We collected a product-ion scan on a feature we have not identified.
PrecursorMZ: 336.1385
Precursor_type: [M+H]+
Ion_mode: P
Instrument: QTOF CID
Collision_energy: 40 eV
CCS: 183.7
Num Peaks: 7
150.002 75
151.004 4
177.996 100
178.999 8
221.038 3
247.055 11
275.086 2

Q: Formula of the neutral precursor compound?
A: C16H21N3O3S
Q: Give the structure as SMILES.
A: CC(C)(O)CN1CCN(C(=O)c2cnc(-c3ccco3)s2)CC1
